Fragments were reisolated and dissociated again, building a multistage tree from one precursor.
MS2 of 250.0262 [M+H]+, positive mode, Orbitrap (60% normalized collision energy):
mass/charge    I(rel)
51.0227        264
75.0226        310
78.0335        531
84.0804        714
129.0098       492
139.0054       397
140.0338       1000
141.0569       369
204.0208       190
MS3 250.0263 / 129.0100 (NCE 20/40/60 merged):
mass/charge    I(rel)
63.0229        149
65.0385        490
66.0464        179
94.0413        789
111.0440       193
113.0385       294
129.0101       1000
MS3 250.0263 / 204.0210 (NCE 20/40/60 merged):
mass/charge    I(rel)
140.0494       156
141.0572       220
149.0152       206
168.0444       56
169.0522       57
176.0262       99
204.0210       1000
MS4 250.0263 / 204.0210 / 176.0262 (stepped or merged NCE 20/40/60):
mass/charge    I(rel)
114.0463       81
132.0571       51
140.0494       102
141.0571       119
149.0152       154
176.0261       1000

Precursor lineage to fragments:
C12H9ClNO3+, minus CH2O2 gives C11H7ClNO+, minus CO gives C10H7ClN+
{"formula": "C12H8ClNO3", "smiles": "O=C(O)c1ccc(=O)n(-c2cccc(Cl)c2)c1"}
